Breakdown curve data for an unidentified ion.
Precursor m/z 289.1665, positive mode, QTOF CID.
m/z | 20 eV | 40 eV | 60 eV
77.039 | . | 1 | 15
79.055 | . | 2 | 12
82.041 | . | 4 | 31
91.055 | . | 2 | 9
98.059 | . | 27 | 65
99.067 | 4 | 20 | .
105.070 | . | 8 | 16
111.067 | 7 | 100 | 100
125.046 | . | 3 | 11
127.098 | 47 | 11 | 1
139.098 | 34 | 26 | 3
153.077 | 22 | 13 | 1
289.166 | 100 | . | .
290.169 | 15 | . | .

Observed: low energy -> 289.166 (C15H21N4O2+) base peak; high energy -> 111.067 (C4H7N4+) base peak.
- Which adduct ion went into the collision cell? [M+H]+
- Top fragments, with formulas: 153.077 C6H9N4O+; 139.098 C6H11N4+; 127.098 C5H11N4+; 125.046 C4H5N4O+; 111.067 C4H7N4+; 105.070 C8H9+; 99.067 C3H7N4+; 82.041 C3H4N3+
- What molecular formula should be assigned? C15H20N4O2
- Putative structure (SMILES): CCn1nc(C)nc1NC(=O)COc1ccc(C)c(C)c1
